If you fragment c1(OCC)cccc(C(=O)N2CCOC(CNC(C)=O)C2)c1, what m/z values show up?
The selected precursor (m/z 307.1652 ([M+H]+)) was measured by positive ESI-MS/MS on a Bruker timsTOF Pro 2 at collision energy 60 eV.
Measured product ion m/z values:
77.0390 100 C6H5+
121.0653 93 C8H9O+
91.0547 84 C7H7+
93.0337 74 C6H5O+
121.0290 48 C7H5O2+
149.0605 42 C9H9O2+
92.0263 23 C6H4O+
93.0703 10 C7H9+
103.0542 7 C8H7+
139.0761 3
